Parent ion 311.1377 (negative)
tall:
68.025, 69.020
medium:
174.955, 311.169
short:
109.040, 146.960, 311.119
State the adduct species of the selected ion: [M-H]-
Formula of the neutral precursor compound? C14H16N8O
SMILES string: O=C(CCCn1cnnn1)Nc1ccc(Cn2cncn2)cc1
Instrument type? Orbitrap ID-X
CE: 30% (normalized)
